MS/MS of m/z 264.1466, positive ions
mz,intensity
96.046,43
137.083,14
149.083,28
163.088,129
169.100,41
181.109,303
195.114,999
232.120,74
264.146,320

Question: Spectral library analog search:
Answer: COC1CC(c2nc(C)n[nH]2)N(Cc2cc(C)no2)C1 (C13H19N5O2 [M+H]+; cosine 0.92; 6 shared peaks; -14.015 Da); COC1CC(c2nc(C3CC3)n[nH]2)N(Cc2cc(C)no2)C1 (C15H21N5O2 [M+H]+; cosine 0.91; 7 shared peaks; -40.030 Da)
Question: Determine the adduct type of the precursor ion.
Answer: [M+H]+
Question: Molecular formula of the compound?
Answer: C12H17N5O2
Question: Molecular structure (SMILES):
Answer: COC1CC(c2ncn[nH]2)N(Cc2cc(C)no2)C1
Question: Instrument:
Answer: Bruker timsTOF Pro 2
Question: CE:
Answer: 20 eV
